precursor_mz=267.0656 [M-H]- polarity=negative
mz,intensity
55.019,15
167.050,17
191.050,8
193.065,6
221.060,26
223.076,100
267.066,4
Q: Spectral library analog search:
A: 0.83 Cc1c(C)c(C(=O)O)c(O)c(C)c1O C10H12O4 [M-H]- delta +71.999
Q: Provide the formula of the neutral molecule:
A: C16H12O4
Q: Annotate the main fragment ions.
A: 223.076 C15H11O2-; 221.060 C15H9O2-; 193.065 C14H9O-; 191.050 C14H7O-; 167.050 C12H7O-; 55.019 C3H3O-
Q: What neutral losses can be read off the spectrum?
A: CO2 (carbon dioxide) to 223.076; CH2O2 (formic acid (or H2O + CO)) to 221.060
Q: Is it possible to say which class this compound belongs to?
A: Organoheterocyclic compounds > Benzofurans > Dibenzofurans
Q: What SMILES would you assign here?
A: O=C(O)CCC(=O)c1ccc2oc3ccccc3c2c1
Q: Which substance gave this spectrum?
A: Furobufen
Q: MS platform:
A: Orbitrap ID-X, MSn scans merged into one pseudo-MS2
Q: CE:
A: merged NCE 15/20/40/60
